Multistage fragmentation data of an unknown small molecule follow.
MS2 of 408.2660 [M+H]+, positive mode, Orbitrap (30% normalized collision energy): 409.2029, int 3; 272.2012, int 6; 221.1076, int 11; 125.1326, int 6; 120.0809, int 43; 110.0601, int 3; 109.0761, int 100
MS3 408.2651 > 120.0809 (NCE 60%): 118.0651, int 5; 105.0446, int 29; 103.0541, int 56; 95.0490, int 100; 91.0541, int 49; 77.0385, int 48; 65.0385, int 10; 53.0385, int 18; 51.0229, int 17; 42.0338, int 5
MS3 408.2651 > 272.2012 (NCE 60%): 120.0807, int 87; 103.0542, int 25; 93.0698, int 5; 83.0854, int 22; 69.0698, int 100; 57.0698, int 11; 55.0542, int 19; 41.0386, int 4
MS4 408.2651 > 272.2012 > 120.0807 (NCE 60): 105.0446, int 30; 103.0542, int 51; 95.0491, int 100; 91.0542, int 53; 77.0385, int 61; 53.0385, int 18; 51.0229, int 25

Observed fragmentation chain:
C25H34N3O2+ -(C17H24N2O2)-> C8H10N+
C25H34N3O2+ -(C7H8N2O)-> C18H26NO+ -(C10H16O)-> C8H10N+
Anyone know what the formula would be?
C25H33N3O2
Proposed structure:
CC(C)C1CCC(C(=O)NC(Cc2ccccc2)C(=O)NCc2ccccn2)CC1
